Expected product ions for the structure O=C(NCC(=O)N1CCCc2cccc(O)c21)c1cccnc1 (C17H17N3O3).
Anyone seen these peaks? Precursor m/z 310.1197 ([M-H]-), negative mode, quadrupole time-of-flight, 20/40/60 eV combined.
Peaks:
peak_mz, Rel. Int., Annotation
117.046, 23, C7H5N2-
120.046, 25, C7H6NO-
133.041, 3, C7H5N2O-
146.061, 3, C9H8NO-
148.077, 73, C9H10NO-
161.036, 100, C8H5N2O2-
Ion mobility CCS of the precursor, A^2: 172.8
